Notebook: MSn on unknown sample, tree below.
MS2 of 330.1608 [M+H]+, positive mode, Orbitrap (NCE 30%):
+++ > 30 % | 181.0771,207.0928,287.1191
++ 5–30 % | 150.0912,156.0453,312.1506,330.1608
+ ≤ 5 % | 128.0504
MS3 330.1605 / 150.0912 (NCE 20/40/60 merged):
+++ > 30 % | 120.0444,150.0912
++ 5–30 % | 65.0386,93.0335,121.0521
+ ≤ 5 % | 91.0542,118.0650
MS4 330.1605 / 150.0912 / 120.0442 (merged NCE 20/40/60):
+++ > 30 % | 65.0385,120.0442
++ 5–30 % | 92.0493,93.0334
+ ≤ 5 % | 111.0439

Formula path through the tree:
C18H21FN3O2+, minus C9H9FN2O gives C9H12NO+, minus C2H6 gives C7H6NO+
Molecular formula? C18H20FN3O2. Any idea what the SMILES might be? COc1ccccc1N1CCN(C(=O)c2ccc(F)c(C)n2)CC1.
